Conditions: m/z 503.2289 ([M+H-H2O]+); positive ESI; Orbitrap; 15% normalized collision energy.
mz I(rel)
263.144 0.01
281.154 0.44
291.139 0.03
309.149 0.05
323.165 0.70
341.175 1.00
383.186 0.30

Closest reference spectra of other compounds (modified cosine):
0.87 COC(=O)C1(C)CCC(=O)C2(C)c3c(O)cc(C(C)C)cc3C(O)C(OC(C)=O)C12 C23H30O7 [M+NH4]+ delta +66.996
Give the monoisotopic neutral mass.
520.2308
Which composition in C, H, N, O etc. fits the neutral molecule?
C27H36O10
Main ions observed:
383.186 C23H27O5+; 341.175 C21H25O4+; 323.165 C21H23O3+
To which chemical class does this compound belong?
Steroids and steroid derivatives / Hydroxysteroids
Which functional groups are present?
ester; phenol; alcohol; methoxy; benzene ring
Canonical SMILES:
COC(=O)C1(C)C(OC(C)=O)CC(OC(C)=O)C2(C)c3c(O)cc(C(C)C)cc3C(O)C(OC(C)=O)C12
